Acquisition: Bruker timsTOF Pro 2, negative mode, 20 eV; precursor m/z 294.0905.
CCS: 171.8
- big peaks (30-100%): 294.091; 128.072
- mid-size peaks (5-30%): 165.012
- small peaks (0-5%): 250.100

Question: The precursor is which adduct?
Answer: [M-H]-
Question: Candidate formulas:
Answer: C15H18ClNO3 (+0.9 ppm), C10H19Cl2N5O (+3.8 ppm), C7H16F3N3O6 (-4.6 ppm); 36 CHNOPSFCl formulas within 10 ppm
Question: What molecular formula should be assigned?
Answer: C15H18ClNO3
Question: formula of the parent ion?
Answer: C15H17ClNO3-
Question: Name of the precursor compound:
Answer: (2R)-1-[3-(4-chlorophenyl)propanoyl]piperidine-2-carboxylic acid
Question: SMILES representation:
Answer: O=C(O)C1CCCCN1C(=O)CCc1ccc(Cl)cc1
